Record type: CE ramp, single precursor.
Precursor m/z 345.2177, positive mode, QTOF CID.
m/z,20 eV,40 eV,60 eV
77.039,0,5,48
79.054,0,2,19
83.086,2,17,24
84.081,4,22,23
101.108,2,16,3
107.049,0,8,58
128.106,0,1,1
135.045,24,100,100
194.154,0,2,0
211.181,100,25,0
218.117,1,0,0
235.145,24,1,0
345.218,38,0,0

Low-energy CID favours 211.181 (C12H23N2O+), whereas high-energy CID favours 135.045 (C8H7O2+).
adduct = [M+H]+
fragments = 235.145 C13H19N2O2+; 211.181 C12H23N2O+; 135.045 C8H7O2+; 107.049 C7H7O+; 101.108 C5H13N2+; 84.081 C5H10N+; 83.086 C6H11+; 79.054 C6H7+
formula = C20H28N2O3
name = N-[1-(2-hydroxy-5-methylbenzoyl)piperidin-4-yl]cyclohexanecarboxamide
smiles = Cc1ccc(O)c(C(=O)N2CCC(NC(=O)C3CCCCC3)CC2)c1
